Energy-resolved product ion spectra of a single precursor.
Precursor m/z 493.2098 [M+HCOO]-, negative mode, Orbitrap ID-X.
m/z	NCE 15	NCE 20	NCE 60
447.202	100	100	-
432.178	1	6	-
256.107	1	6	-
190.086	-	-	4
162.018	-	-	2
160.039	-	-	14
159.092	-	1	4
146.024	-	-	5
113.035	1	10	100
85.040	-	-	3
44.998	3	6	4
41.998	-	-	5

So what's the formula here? C25H28N4O4
Is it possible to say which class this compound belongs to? Organic acids and derivatives > Carboxylic acids and derivatives
Record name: N-((2S)-1-((2-(1H-indol-3-yl)ethyl)amino)-1-oxopropan-2-yl)-4,7-dimethoxy-1-methyl-1H-indole-2-carboxamide
Which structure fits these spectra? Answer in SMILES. COc1ccc(OC)c2c1cc(C(=O)NC(C)C(=O)NCCc1c[nH]c3ccccc13)n2C
